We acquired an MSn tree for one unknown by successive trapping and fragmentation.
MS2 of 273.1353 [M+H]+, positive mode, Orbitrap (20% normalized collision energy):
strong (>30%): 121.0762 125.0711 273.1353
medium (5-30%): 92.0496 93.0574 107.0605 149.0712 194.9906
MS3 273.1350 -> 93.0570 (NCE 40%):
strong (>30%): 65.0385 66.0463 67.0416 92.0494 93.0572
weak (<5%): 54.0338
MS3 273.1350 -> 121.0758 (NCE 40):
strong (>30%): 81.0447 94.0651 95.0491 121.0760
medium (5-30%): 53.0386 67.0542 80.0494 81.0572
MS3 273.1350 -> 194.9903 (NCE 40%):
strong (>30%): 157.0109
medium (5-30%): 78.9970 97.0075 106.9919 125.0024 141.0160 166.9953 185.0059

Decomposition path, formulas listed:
C14H17N4O2+ -(C8H10N3O2)-> C6H7N+
C14H17N4O2+ -(C7H8N2O2)-> C7H9N2+
Which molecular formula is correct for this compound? C14H16N4O2
Identify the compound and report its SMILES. O=C(NOCc1cccnc1)C1CCCc2cn[nH]c21
